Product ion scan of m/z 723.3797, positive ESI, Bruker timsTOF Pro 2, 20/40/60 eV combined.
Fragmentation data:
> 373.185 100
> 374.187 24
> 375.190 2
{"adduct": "[2M+Na]+", "formula": "C17H26N4O4", "fragments": "373.185 C17H26N4NaO4+"}
